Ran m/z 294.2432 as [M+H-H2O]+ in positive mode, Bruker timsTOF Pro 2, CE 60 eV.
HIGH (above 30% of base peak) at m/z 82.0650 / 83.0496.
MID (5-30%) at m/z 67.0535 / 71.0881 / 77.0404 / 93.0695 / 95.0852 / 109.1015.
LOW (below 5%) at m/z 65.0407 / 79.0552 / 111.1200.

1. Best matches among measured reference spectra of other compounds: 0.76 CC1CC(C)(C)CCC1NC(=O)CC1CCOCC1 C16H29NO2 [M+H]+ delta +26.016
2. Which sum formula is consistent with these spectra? C18H33NO3
3. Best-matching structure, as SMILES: CCC(C)(C)C1CCC(CC(=O)NCC2(O)CCOC2)CC1
4. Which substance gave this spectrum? N-[(3-hydroxyoxolan-3-yl)methyl]-2-[4-(2-methylbutan-2-yl)cyclohexyl]acetamide
